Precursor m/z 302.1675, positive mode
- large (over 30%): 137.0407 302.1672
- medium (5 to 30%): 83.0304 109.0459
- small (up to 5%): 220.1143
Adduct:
[M+H]+
Mass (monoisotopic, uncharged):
301.1590
Formulas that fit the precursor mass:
C7H21F2N9S (-2.1 ppm), C17H20FN3O (+3.9 ppm), C8H24ClN7O3 (-8.9 ppm); 21 CHNOPSFCl formulas within 10 ppm
Which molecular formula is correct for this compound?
C17H20FN3O
Structural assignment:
Cc1ccc(F)c(C(=O)N2CCC(c3cnn(C)c3)CC2)c1
Instrument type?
Bruker timsTOF Pro 2
Collision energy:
20/40/60 eV combined
CCS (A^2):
174.4
